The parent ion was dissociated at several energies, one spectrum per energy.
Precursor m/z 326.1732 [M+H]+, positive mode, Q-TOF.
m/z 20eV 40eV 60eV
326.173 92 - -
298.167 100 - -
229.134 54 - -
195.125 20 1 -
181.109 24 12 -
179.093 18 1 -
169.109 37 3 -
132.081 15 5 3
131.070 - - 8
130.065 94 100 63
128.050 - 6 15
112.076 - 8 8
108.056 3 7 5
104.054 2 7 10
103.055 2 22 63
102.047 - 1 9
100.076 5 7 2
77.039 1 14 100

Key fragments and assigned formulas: 181.109 C8H13N4O+; 179.093 C8H11N4O+; 169.109 C7H13N4O+; 77.039 C6H5+. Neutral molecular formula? C16H19N7O. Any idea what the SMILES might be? c1ccc(-n2cc(CN3CCOC(Cn4cncn4)C3)nn2)cc1.
